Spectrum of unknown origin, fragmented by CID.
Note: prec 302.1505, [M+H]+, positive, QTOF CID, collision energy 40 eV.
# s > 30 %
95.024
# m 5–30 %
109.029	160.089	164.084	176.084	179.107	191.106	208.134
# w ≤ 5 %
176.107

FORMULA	C16H19N3O3
SMILES	c12cc(OC)c(OC)cc1CCN(C(=O)c1cc[nH]n1)CC2
